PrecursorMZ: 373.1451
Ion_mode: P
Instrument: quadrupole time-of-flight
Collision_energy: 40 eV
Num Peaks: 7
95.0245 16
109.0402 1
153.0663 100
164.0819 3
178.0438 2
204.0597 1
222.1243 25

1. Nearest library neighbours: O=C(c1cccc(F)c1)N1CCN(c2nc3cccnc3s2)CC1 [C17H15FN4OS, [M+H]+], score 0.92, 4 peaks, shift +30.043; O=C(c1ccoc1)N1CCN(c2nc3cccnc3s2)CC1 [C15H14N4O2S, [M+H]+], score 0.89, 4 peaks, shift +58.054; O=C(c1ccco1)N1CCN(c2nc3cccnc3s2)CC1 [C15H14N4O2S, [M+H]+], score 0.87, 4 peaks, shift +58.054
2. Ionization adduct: [M+H]+
3. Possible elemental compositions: C12H23F2N4O5P (+1.1 ppm), C17H26ClN2O3P (+2.3 ppm), C17H20N6O2S (+2.6 ppm), C12H21ClN10S (+4.9 ppm), C10H22F5N4O3P (+7.7 ppm); 106 CHNOPSFCl formulas within 10 ppm
4. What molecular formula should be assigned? C17H20N6O2S
5. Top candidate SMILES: COCCn1cc(C(=O)N2CCN(c3ncnc4sccc34)CC2)cn1
